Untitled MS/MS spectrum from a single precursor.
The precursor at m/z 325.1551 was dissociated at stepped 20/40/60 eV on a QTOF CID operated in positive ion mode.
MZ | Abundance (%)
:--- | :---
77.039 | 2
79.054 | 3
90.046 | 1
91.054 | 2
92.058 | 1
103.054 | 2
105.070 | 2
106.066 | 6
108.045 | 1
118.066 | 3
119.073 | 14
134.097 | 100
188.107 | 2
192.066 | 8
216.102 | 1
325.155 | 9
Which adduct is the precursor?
[M+H]+
So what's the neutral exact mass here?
324.1474
What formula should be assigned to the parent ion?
C19H21N2O3+
Major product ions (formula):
192.066 C10H10NO3+; 134.097 C9H12N+; 119.073 C8H9N+
m/z 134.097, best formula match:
C9H12N+
Interpret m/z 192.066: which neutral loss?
C9H11N
Which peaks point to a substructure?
77.039 = phenyl
Empirical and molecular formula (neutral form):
C19H20N2O3
Hydrogen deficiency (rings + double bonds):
11
Which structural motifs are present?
amide; lactam; phenol; benzene ring
Elucidated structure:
CCc1ccc(N2CC(C(=O)Nc3ccc(O)cc3)CC2=O)cc1
